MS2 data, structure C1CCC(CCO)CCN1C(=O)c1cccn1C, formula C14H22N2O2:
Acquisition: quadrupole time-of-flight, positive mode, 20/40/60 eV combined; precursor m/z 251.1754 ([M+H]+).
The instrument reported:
m/z 67.054 intensiteit 4 <C5H7+>; m/z 70.065 intensiteit 3 <C4H8N+>;
m/z 79.054 intensiteit 2 <C6H7+>; m/z 80.050 intensiteit 8 <C5H6N+>;
m/z 81.070 intensiteit 4 <C6H9+>; m/z 96.081 intensiteit 3 <C6H10N+>;
m/z 108.045 intensiteit 100 <C6H6NO+>; m/z 109.102 intensiteit 4 <C8H13+>;
m/z 110.097 intensiteit 2 <C7H12N+>; m/z 124.113 intensiteit 2 <C8H14N+>;
m/z 126.128 intensiteit 3 <C8H16N+>; m/z 140.108 intensiteit 3 <C8H14NO+>;
m/z 152.108 intensiteit 10 <C9H14NO+>; m/z 170.118 intensiteit 8 <C9H16NO2+>;
m/z 251.176 intensiteit 18 <C14H23N2O2+>
CCS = 156.2
